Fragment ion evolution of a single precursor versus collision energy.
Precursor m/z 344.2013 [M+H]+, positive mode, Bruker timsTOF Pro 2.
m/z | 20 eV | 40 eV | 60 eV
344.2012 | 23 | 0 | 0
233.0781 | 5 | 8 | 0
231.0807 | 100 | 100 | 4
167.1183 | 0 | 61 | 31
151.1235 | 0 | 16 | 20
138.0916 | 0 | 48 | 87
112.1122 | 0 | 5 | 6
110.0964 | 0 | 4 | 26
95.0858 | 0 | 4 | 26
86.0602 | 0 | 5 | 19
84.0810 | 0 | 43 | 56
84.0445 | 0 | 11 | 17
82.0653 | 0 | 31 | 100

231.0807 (C9H15N2O3S+) dominates at low energy and 82.0653 (C5H8N+) at high energy.
Determine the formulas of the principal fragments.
231.0807 C9H15N2O3S+; 167.1183 C9H15N2O+; 151.1235 C9H15N2+; 138.0916 C8H12NO+; 110.0964 C7H12N+; 95.0858 C7H11+; 86.0602 C4H8NO+; 84.0810 C5H10N+
Top-ranked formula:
C16H29N3O3S
Which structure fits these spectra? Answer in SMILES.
CC1CC(C)CN(S(=O)(=O)N2CCCC(N3CCCC3=O)C2)C1
